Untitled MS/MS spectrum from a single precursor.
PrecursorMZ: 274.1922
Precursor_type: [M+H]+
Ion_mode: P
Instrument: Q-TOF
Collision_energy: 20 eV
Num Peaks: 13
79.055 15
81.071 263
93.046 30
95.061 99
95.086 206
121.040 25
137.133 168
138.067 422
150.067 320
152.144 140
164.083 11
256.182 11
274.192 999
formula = C16H23N3O
smiles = Cc1nccc(C(=O)N2CCC(C)C3CCCCC32)n1
